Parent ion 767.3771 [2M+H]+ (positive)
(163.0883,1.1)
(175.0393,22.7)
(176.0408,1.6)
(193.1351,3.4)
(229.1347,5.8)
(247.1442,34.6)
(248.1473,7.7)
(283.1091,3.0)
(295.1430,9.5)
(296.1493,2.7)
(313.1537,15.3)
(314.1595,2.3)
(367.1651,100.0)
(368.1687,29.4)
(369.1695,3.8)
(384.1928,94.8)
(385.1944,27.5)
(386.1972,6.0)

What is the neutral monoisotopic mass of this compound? 383.1845. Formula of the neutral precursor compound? C21H25N3O4. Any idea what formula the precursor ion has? C42H51N6O8+. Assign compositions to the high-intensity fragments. 384.1928 C21H26N3O4+, 367.1651 C21H23N2O4+, 247.1442 C14H19N2O2+. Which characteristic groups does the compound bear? amide; aniline nitrogen; benzene ring. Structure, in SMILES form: NC(=O)c1ccccc1OCCC(=O)Nc1ccc(NC2CCOCC2)cc1. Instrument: Bruker timsTOF Pro 2. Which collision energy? 40 eV. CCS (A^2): 278.6.
